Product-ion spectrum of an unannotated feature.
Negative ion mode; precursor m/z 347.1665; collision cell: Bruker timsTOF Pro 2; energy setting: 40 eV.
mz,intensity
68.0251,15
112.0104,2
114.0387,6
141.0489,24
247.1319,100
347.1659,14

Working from [M-H]-: M = 347.1665 + 1.0073 = 348.1738 Da.
formula_candidates=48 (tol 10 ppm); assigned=C16H24N6OS; error=+1.6 ppm; rdbe=8
Assigned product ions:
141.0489 C6H9N2S-, loss of C10H14N4O
114.0387 C5H8NS-, loss of C11H15N5O
68.0251 C2H2N3-, loss of C14H21N3OS
Hence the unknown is CCc1nc(NC(=O)CN2CCCC(Cn3cncn3)C2)sc1C, corresponding to C16H24N6OS.
